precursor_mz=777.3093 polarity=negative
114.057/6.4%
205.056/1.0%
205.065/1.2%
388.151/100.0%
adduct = [2M-H]-
formula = C19H23N3O6
fragments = 388.151 C19H22N3O6-, 114.057 C5H8NO2-
groups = carboxylic acid, amide, methoxy, benzene ring, pyrrolidine, pyrimidine
smiles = COc1cc2ncn(CCCC(=O)N3CCCC3C(=O)O)c(=O)c2cc1OC
instrument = Bruker timsTOF Pro 2
collision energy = 40 eV
ccs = 259.1
